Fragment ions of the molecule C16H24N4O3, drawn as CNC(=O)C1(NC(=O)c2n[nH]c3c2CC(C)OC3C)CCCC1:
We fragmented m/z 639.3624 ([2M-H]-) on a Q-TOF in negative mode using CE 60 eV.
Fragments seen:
strong (>30%): 167.082 275.152 319.177
medium (5-30%): 107.061 128.072 301.168
weak (<5%): 80.050 257.142
